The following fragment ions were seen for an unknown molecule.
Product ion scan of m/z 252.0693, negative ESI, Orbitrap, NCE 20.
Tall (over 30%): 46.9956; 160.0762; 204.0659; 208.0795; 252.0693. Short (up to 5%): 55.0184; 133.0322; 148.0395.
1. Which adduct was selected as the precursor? [M-H]-
2. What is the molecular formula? C12H15NO3S
3. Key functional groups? carboxylic acid; amide; thioether; benzene ring
4. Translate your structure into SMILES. c1cc(C(=O)O)ccc1NC(=O)C(C)CSC
